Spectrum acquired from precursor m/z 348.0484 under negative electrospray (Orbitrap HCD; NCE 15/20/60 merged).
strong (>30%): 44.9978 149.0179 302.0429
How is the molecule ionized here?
[M+HCOO]-
Predicted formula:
C14H13N3OS2
Annotated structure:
O=C(NCCn1ccc(-c2ccsc2)n1)c1ccsc1
